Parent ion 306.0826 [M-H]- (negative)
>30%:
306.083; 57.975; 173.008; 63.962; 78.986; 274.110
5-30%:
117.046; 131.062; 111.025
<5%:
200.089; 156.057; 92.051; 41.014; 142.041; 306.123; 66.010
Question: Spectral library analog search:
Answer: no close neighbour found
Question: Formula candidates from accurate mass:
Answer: C11H16F2N3O3P (+0.5 ppm), C17H19Cl2N (+1.4 ppm), C16H13N5S (+2.3 ppm), C9H17ClF3N3O3 (-3.8 ppm); 22 CHNOPSFCl formulas within 5 ppm
Question: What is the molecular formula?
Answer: C16H13N5S
Question: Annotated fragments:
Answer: 131.062 C8H7N2-; 117.046 C7H5N2-
Question: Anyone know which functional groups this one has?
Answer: benzene ring, pyridine, imidazole
Question: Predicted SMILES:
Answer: Cc1nc2ccccn2c1-c1n[nH]c(=S)n1-c1ccccc1
Question: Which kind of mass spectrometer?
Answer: Orbitrap ID-X, MSn scans merged into one pseudo-MS2
Question: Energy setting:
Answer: stepped or merged NCE 20/40/45/60
